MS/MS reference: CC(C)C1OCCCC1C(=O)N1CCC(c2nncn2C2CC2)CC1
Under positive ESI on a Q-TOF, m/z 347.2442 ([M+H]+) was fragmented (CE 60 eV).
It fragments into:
81.0712:0.13 "C6H9+"
82.0666:0.61 "C5H8N+"
96.0564:0.39 "C4H6N3+"
108.0564:0.11 "C5H6N3+"
109.1022:0.17 "C8H13+"
110.0723:0.32 "C5H8N3+"
122.0722:0.20 "C6H8N3+"
124.0744:0.10
134.0722:0.08 "C7H8N3+"
136.0879:0.26 "C7H10N3+"
137.0841:0.12
151.0986:0.61 "C7H11N4+"
176.1188:0.30 "C10H14N3+"
191.1296:0.18 "C10H15N4+"
193.1455:1.00 "C10H17N4+"
CCS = 182.1
